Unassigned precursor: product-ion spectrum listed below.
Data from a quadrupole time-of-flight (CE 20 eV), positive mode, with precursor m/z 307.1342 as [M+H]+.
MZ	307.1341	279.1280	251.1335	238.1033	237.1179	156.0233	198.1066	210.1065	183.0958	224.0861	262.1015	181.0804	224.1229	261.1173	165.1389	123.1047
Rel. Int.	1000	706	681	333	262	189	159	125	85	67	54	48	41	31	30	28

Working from [M+H]+: M = 307.1342 - 1.0073 = 306.1269 Da.
Filtering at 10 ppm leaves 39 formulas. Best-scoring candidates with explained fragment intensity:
C10H19FN6O2S -1.6 ppm, 74%
C13H18N6OS +2.1 ppm, 88%
C12H20ClFN4O2 +3.4 ppm, 75%
Fragment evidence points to C13H18N6OS; deviation +2.1 ppm, 8 rings plus double bonds.
Here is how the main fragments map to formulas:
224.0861 C10H14N3OS+, loss of C3H5N3
198.1066 C9H16N3S+, loss of C4H3N3O
183.0958 C9H15N2S+, loss of C4H4N4O
181.0804 C9H13N2S+, loss of C4H6N4O
156.0233 C5H6N3OS+, loss of C8H13N3
Which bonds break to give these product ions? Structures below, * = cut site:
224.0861 *C(=O)Nc1nnc(CC2CCCCC2)s1
198.1066 *Nc1nnc(CC2CCCCC2)s1
183.0958 *c1nnc(CC2CCCCC2)s1
181.0804 *c1nnc(CC2CCCCC2)s1
Structure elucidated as Cc1n[nH]nc1C(=O)Nc1nnc(CC2CCCCC2)s1; its formula is C13H18N6OS.
